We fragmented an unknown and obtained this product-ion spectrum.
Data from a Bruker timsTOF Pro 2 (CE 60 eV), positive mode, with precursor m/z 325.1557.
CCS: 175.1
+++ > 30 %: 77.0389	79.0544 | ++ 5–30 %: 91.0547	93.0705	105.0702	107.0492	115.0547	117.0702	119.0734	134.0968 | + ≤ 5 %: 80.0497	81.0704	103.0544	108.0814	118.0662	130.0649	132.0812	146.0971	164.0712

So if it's [M+H]+, the molecule itself is 325.1557 - 1.0073 = 324.1484 Da.
Got 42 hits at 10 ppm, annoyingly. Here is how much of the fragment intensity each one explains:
C16H21FN2O4 -0.3 ppm, 98%
C19H20N2O3 +3.2 ppm, 98%
C13H21N6O2P +6.4 ppm, 99%
C12H17FN8O2 +7.9 ppm, 99%
Candidate C19H20N2O3 preferred (+3.2 ppm, RDBE 11); candidates such as C13H21N6O2P achieve the same coverage only with more heteroatom kinds.
The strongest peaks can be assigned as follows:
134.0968 C9H12N+, loss of C10H9NO3
117.0702 C9H9+, loss of C10H12N2O3
115.0547 C9H7+, loss of C10H14N2O3
107.0492 C7H7O+, loss of C12H14N2O2
105.0702 C8H9+, loss of C11H12N2O3
93.0705 C7H9+, loss of C12H12N2O3
91.0547 C7H7+, loss of C12H14N2O3; benzyl/tropylium
79.0544 C6H7+, loss of C13H14N2O3
77.0389 C6H5+, loss of C13H16N2O3; phenyl
Interpreted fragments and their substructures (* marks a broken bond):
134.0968 *N1CCc2ccccc2C1
117.0702 *CCc1ccccc1C*
115.0547 *CCc1ccccc1C*
79.0544 *C1CC=CCC1*
The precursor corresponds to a C19H20N2O3 species with structure O=C(CN1C(=O)C2CC=CCC2C1=O)N1CCc2ccccc2C1.
